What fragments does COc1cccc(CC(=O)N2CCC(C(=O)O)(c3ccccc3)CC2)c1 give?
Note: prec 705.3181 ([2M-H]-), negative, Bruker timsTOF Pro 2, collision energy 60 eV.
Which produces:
strong (>30%): 308.166 [C20H22NO2-]
medium (5-30%): 178.087 [C10H12NO2-] 162.092 [C10H12NO-] 147.044 [C9H7O2-] 121.066 [C8H9O-]
weak (<5%): 190.086 [C11H12NO2-] 158.097 [C11H12N-] 147.068
